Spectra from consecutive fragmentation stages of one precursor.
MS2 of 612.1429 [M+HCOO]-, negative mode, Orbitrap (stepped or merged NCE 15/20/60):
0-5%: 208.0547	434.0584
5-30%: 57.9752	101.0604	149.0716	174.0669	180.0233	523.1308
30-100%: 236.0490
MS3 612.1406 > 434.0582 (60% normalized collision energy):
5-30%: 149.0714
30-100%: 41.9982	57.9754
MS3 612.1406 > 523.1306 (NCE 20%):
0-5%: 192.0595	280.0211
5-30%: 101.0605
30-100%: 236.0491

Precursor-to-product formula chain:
C24H30N5O10S2- -(C2H3NO3)-> C22H27N4O7S2-
Q: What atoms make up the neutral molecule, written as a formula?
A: C23H29N5O8S2
Q: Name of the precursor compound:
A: Cefcapene pivoxil
Q: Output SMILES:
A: C(N)(=O)OCC1=C(C(=O)OCOC(=O)C(C)(C)C)N2C(=O)C(NC(=O)C(=CCC)c3csc(N)n3)C2SC1
